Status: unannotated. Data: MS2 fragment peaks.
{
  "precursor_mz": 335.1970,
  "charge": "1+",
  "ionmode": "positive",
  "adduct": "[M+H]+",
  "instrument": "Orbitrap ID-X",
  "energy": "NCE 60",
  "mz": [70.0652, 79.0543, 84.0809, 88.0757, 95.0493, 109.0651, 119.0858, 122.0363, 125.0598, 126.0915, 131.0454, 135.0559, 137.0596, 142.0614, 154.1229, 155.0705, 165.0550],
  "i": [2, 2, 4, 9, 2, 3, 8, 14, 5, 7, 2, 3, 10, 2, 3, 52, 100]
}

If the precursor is [M+H]+, then M = 335.1970 - 1.0073 = 334.1897 Da.
Only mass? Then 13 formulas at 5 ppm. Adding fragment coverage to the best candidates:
C11H26N8O2S -0.7 ppm, 75%
C18H26N2O4 +1.4 ppm, 99%
C16H28F2N2OS +2.0 ppm, 85%
C13H27ClN6O2 +4.0 ppm, 61%
C18H26N2O4 explains m/z 122.0363 as C7H6O2+, a fragment for which C16H28F2N2OS has no subformula.
Fragments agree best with C18H26N2O4, which has 7 rings plus double bonds and a +1.4 ppm error.
How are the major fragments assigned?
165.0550 C9H9O3+, loss of C9H18N2O
137.0596 C8H9O2+, loss of C10H18N2O2
122.0363 C7H6O2+, loss of C11H21N2O2
119.0858 C9H11+, loss of C9H16N2O4
88.0757 C4H10NO+, loss of C14H17NO3
Putative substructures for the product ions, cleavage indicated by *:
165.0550 *C(=O)c1cc(OC)cc(OC)c1
137.0596 *c1cc(OC)cc(OC)c1
88.0757 *N1CCOCC1
The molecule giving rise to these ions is C1COCCN1C1(CNC(=O)c2cc(OC)cc(OC)c2)CCC1 (C18H26N2O4).
